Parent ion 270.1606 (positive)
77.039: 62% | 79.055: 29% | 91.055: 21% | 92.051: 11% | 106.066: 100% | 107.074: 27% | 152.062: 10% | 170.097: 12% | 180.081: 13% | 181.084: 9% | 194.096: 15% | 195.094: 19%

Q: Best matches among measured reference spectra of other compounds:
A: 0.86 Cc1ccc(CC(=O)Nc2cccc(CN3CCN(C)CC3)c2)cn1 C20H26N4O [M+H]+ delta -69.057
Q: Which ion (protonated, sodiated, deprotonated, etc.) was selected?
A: [M+H]+
Q: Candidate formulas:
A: C16H19N3O (+1.9 ppm), C15H24ClNO (-4.9 ppm), C11H19F4N3 (+6.7 ppm), C9H16FN9 (+7.6 ppm), C11H25FNO3P (-8.5 ppm); 11 CHNOPSFCl formulas within 10 ppm
Q: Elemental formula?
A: C16H19N3O
Q: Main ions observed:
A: 106.066 C7H8N+; 79.055 C6H7+; 77.039 C6H5+
Q: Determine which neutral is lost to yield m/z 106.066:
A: C9H12N2O
Q: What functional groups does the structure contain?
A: amide; secondary amine; benzene ring; pyridine
Q: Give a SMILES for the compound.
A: CNCc1cccc(NC(=O)Cc2ccc(C)nc2)c1
Q: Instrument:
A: Bruker timsTOF Pro 2
Q: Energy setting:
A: 60 eV
Q: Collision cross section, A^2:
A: 158.0
